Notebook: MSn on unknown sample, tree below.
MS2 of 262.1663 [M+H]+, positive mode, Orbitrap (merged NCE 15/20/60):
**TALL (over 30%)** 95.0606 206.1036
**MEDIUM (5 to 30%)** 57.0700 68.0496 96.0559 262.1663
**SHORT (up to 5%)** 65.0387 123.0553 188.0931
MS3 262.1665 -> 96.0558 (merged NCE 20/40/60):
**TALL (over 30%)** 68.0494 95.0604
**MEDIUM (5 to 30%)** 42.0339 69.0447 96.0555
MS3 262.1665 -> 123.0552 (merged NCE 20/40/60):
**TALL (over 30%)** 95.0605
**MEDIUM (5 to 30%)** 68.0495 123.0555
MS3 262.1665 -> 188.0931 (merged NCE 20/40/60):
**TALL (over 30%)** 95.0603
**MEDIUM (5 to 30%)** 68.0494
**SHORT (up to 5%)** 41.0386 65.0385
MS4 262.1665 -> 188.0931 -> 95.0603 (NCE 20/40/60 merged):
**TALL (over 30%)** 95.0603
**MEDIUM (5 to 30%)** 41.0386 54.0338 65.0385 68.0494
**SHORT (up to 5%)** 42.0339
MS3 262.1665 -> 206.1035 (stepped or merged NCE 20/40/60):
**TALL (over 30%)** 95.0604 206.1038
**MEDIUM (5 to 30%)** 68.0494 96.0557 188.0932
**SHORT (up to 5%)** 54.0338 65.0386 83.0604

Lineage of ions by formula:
C13H20N5O+ -(C9H14N2O)-> C4H6N3+
C13H20N5O+ -(C7H13N3)-> C6H7N2O+
C13H20N5O+ -(C4H10O)-> C9H10N5+ -(C4H3N3)-> C5H7N2+
C13H20N5O+ -(C4H8)-> C9H12N5O+
Question: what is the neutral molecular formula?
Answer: C13H19N5O
Question: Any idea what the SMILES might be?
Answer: Cc1cnn(CC(=O)Nc2cnn(C(C)(C)C)c2)c1
Question: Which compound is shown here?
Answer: N-(1-tert-butyl-1H-pyrazol-4-yl)-2-(4-methyl-1H-pyrazol-1-yl)acetamide
